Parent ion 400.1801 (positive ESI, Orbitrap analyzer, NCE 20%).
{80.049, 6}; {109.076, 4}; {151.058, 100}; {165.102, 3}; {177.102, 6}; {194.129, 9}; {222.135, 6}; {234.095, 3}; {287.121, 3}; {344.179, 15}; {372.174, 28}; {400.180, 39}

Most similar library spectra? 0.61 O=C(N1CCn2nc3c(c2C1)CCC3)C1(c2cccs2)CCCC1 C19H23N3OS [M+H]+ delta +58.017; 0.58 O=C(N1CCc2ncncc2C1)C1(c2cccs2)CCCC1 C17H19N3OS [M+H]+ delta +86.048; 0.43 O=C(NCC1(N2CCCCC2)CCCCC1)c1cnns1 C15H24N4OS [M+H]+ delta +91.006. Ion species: [M+H]+. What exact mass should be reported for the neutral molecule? 399.1729. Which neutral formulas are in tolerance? C20H25N5O2S (-0.2 ppm), C15H25F4N5OS (+3.1 ppm), C22H26ClN3O2 (+3.7 ppm), C14H27ClF5N3O2 (+4.1 ppm); 43 CHNOPSFCl formulas within 5 ppm. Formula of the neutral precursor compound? C20H25N5O2S. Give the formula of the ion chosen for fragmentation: C20H26N5O2S+. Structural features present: amide, lactam, thiophene. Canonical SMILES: c1ccc(C2(C(=O)N3CC(n4cc(CN5CCCC5=O)nn4)C3)CCCC2)s1.
